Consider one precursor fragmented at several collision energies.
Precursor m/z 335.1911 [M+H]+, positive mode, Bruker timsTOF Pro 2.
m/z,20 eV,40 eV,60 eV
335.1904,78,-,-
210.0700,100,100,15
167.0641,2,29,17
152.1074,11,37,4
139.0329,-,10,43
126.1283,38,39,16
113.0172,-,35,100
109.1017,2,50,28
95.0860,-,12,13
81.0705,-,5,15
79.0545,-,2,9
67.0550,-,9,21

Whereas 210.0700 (C9H12N3OS+) is the most intense fragment under gentle conditions, 113.0172 (C4H5N2S+) prevails under harsh ones.
fragments: 210.0700 C9H12N3OS+, 167.0641 C8H11N2S+, 152.1074 C9H14NO+, 139.0329 C6H7N2S+, 126.1283 C8H16N+, 113.0172 C4H5N2S+, 109.1017 C8H13+, 95.0860 C7H11+
formula: C17H26N4OS
smiles: O=C(NC1CCN(c2nccs2)CC1)N1CC2CCCCC2C1
